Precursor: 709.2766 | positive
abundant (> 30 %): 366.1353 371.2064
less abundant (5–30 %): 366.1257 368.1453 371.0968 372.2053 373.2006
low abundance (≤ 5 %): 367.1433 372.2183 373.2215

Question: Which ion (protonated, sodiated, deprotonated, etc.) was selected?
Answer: [2M+Na]+
Question: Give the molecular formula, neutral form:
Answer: C17H18FN5O2
Question: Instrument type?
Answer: Bruker timsTOF Pro 2
Question: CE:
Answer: 40 eV
Question: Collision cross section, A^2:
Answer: 264.6
